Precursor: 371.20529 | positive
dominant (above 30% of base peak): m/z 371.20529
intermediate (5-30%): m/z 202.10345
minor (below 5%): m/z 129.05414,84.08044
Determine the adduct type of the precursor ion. [M+H]+
Determine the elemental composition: C18H25F3N4O
Label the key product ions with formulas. 202.10345 C10H14F2NO+
Propose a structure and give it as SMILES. CC(C)c1ncnc(N(C)C2CCCN(C(=O)C3CC(F)(F)C3)C2)c1F
MS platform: Orbitrap ID-X
Collision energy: 20% (normalized)
